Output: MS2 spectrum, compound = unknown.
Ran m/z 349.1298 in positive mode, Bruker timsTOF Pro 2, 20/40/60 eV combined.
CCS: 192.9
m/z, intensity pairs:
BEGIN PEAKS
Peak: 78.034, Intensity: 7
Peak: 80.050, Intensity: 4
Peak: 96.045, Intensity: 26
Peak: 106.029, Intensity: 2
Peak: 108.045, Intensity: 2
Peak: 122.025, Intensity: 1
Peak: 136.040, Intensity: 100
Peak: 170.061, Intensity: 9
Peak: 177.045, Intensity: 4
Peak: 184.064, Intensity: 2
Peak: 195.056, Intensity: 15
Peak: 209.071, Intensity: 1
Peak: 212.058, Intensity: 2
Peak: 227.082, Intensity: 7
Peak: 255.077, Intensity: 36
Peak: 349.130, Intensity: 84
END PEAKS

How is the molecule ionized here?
[M+H]+
So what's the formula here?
C19H16N4O3
Identify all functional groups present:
amide; methoxy; benzene ring; pyridine
Which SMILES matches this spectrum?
COc1ncccc1C(=O)Nc1cccc(C(=O)Nc2ccccn2)c1
